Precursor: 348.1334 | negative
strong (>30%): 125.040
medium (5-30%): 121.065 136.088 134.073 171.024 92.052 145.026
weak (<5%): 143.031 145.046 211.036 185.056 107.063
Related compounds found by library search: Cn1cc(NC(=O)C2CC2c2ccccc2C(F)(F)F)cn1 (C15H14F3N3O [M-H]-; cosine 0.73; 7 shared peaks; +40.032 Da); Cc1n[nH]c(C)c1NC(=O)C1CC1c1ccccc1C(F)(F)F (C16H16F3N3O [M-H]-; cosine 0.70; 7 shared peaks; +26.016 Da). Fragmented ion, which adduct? [M-H]-. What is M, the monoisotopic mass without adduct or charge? 349.1402. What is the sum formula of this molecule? C18H18F3N3O. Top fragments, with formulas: 145.046 C10H6F-, 145.026 C7H4F3-, 143.031 C10H4F-, 136.088 C7H10N3-, 125.040 C10H5-. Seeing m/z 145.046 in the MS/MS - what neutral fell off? C8H11F2N3O. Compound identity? N-{2-methyl-2H,4H,5H,6H-cyclopenta[c]pyrazol-3-yl}-2-[2-(trifluoromethyl)phenyl]cyclopropane-1-carboxamide. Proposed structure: Cn1nc2c(c1NC(=O)C1CC1c1ccccc1C(F)(F)F)CCC2. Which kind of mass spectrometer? Bruker timsTOF Pro 2. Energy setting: 60 eV. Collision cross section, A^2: 186.9.
